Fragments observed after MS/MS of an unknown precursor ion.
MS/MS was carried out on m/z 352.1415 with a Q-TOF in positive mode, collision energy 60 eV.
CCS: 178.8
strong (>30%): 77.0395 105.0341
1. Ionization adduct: [M+H]+
2. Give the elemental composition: C18H17N5O3
3. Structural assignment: O=C(c1ccccc1)N1CCC(Cn2c(-c3cnccn3)noc2=O)C1
